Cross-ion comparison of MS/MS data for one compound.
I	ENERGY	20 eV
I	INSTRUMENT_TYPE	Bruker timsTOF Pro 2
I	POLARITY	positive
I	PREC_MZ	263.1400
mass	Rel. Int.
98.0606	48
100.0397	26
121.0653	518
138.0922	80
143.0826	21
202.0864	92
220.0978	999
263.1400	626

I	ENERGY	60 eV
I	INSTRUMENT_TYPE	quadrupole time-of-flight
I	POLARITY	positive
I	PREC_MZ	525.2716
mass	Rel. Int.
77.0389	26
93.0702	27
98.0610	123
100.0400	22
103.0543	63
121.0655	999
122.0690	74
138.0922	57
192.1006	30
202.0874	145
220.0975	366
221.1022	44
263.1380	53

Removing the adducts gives 262.1327 from 263.1400 as [M+H]+, 262.1322 from 525.2716 as [2M+H]+.
State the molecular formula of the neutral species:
C14H18N2O3
Major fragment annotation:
from the [2M+H]+ precursor, 220.0975 C12H14NO3+; 202.0874 C12H12NO2+; 121.0655 C8H9O+; 103.0543 C8H7+; 98.0610 C5H8NO+
Molecular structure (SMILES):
CN1CC(C(=O)NCCc2ccccc2O)CC1=O
What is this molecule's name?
N-[2-(2-hydroxyphenyl)ethyl]-1-methyl-5-oxopyrrolidine-3-carboxamide
